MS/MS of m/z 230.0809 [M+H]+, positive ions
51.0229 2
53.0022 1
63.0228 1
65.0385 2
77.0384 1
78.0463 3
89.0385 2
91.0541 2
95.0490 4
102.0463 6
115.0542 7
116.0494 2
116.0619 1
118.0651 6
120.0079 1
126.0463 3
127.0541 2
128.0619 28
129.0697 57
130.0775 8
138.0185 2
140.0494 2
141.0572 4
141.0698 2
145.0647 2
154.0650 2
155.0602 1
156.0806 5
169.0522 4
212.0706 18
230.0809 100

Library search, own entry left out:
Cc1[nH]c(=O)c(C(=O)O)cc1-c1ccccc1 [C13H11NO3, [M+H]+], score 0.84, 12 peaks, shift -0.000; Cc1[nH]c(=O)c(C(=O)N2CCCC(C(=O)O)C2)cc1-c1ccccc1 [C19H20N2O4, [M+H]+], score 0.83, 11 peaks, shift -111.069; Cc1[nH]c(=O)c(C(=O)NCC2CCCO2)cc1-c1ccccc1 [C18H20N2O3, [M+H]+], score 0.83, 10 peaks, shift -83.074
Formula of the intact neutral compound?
C13H11NO3
What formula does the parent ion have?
C13H12NO3+
Major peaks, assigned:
212.0706 C13H10NO2+; 169.0522 C11H7NO+; 156.0806 C11H10N+; 141.0572 C10H7N+; 78.0463 C6H6+
Annotated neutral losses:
H2O (water) to 212.0706
Annotation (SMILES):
Cc1cccc(-c2ccc(C(=O)O)c(=O)[nH]2)c1
Instrument:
Orbitrap ID-X, MSn scans merged into one pseudo-MS2
Which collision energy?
merged NCE 20/40/60
